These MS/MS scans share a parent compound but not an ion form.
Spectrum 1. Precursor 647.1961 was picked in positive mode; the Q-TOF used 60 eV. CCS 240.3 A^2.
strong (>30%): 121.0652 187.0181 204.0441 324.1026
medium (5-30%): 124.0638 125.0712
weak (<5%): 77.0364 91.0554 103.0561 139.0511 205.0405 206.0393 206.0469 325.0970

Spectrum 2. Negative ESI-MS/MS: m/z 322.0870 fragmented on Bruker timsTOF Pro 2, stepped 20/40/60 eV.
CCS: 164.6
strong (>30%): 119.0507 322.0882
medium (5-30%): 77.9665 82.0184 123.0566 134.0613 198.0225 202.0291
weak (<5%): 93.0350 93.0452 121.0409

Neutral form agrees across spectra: 323.0944 from 647.1961 as [2M+H]+, 323.0943 from 322.0870 as [M-H]-.
{"formula": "C14H17N3O4S", "fragments": "from the [M-H]- precursor, 202.0291 C6H8N3O3S-; 198.0225 C8H8NO3S-; 123.0566 C6H7N2O-; 119.0507 C8H7O-; 77.9665 NO2S-", "smiles": "CC(NS(=O)(=O)c1cnn2c1OCCC2)c1cccc(O)c1"}
